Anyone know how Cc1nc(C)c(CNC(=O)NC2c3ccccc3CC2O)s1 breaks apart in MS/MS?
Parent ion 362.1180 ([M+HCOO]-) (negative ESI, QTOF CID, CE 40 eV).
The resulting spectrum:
strong (>30%): 130.0660 [C9H8N-] 148.0763 [C9H10NO-]
medium (5-30%): 112.0219 [C5H6NS-] 298.1020 [C16H16N3OS-] 126.0019
weak (<5%): 128.0492 167.0278 [C7H7N2OS-]
